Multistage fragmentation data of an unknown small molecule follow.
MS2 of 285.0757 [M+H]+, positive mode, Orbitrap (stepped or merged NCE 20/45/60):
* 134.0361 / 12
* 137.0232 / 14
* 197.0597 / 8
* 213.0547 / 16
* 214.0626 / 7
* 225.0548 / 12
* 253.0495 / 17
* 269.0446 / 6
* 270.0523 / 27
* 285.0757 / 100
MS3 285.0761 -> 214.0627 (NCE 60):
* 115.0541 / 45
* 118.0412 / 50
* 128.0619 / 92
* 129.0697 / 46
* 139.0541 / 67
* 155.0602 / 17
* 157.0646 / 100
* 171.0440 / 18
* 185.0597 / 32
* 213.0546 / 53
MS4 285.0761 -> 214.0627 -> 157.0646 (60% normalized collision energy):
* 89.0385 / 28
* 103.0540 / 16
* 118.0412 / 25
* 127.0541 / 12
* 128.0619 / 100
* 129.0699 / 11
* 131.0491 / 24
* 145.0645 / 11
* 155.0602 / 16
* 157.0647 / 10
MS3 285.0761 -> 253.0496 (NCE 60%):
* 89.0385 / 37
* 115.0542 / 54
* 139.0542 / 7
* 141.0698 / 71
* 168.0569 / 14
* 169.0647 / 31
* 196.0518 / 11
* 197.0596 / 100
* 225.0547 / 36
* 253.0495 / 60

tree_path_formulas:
C16H13O5+ -(CH4O)-> C15H9O4+
What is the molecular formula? C16H12O5. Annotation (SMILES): COc1cc(-c2coc3cc(O)ccc3c2=O)ccc1O. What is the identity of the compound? 3'-Methoxydaidzein.
